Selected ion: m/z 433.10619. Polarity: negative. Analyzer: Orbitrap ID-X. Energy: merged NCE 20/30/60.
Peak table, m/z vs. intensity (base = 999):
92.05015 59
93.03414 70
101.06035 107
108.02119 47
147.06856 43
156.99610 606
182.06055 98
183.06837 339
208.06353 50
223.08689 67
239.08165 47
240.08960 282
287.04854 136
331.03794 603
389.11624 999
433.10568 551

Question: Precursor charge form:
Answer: [M-H]-
Question: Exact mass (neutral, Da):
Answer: 434.1148
Question: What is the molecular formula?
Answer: C20H22N2O7S
Question: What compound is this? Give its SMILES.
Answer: CC(C)(C)C(=O)Oc1ccc(S(=O)(=O)Nc2ccccc2C(=O)NCC(=O)O)cc1
Question: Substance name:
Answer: Sivelestat
